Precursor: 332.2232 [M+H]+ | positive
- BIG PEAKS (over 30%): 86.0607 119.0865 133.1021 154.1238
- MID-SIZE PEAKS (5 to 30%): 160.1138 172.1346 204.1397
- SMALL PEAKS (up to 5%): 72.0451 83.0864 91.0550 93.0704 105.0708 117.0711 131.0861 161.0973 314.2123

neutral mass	331.2147
formula	C20H29NO3
precursor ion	C20H30NO3+
fragments	204.1397 C13H18NO+, 154.1238 C9H16NO+, 133.1021 C10H13+, 119.0865 C9H11+, 86.0607 C4H8NO+
groups	amide; alcohol; benzene ring; morpholine
smiles	Cc1cc(C)cc(CCC(=O)N2CCOCC2C2CCCC2O)c1
instrument	Bruker timsTOF Pro 2
collision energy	40 eV
